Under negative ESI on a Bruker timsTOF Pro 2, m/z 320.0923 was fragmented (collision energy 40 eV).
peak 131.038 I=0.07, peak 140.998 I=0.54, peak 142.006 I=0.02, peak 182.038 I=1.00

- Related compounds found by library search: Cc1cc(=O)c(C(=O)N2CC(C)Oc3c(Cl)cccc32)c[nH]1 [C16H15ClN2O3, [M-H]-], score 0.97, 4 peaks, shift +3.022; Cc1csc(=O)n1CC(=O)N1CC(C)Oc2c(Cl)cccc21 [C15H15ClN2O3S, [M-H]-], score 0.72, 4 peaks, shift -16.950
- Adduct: [M-H]-
- What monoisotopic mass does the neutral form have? 321.0993
- Neutral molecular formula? C14H16ClN5O2
- Formula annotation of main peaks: 182.038 C9H9ClNO-
- Which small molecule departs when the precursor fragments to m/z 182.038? C5H6N4O
- Structure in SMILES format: O1c2c(Cl)cccc2N(Cc2cn(CC(N)=O)nn2)CC1C
